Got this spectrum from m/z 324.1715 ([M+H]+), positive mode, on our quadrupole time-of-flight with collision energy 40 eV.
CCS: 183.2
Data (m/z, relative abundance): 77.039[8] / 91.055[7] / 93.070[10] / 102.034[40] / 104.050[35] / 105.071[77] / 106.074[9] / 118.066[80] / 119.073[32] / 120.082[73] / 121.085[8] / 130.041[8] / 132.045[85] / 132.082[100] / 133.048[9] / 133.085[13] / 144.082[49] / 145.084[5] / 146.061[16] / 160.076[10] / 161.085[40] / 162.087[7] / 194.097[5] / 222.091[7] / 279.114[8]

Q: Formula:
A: C19H21N3O2
Q: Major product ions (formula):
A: 132.082 C9H10N+, 132.045 C8H6NO+, 120.082 C8H10N+, 118.066 C8H8N+, 105.071 C8H9+
Q: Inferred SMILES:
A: CN(C)Cc1ccccc1CNC(=O)COc1ccc(C#N)cc1
Q: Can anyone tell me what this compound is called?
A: 2-(4-cyanophenoxy)-N-({2-[(dimethylamino)methyl]phenyl}methyl)acetamide
